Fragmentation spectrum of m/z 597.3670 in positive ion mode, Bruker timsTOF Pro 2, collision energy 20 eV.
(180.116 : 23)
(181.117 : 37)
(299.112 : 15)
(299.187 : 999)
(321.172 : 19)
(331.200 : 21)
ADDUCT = [2M+H]+
FORMULA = C17H22N4O
PRECURSOR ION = C34H45N8O2+
GROUPS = amide; aniline nitrogen; benzene ring; pyrazole
SMILES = CCn1cc(C(=O)N2Cc3ccccc3N(C)CC2C)cn1
